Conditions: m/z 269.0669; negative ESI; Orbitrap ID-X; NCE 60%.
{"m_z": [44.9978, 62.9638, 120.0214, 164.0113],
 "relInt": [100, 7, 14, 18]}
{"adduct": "[M+HCOO]-", "formula": "C11H12O5", "fragments": "164.0113 C8H4O4-, 120.0214 C7H4O2-, 44.9978 CHO2-", "smiles": "COc1cc(O)c2c(c1)C(O)C(C)OC2=O"}
